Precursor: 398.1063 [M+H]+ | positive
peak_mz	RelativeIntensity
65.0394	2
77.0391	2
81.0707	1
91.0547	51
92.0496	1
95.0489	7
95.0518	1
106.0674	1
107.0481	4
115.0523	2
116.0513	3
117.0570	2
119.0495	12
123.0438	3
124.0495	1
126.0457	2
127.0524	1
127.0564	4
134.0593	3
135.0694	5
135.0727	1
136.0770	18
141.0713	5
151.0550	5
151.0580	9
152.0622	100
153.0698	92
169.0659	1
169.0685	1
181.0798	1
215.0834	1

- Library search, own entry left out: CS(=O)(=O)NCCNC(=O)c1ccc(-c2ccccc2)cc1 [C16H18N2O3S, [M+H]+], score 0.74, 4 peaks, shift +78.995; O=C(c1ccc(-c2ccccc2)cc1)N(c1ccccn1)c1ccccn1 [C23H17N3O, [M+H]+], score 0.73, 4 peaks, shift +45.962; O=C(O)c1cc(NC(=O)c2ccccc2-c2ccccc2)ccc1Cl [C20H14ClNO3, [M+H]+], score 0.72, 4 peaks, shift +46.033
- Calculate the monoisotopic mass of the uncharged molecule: 397.0984
- Formula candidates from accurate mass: C11H24ClNO12 (+0.8 ppm), C21H19NO5S (+1.6 ppm), C10H19ClF3N5O6 (+3.6 ppm), C11H21Cl2N9OS (+5.9 ppm), C12H20ClF4N3O5 (-9.4 ppm); 169 CHNOPSFCl formulas within 10 ppm
- Formula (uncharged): C21H19NO5S
- For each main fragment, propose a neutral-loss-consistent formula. 153.0698 C12H9+, 152.0622 C12H8+, 151.0550 C12H7+, 136.0770 C8H10NO+, 135.0694 C8H9NO+, 119.0495 C8H7O+, 95.0489 C6H7O+, 91.0547 C7H7+
- Give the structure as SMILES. O=C(O)C(Cc1ccc(O)cc1)NS(=O)(=O)c1ccc(-c2ccccc2)cc1
- Identify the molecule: (2R)-2-{[1,1'-biphenyl]-4-sulfonamido}-3-(4-hydroxyphenyl)propanoic acid
- Instrument: Bruker timsTOF Pro 2
- Which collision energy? 60 eV
- CCS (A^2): 191.5
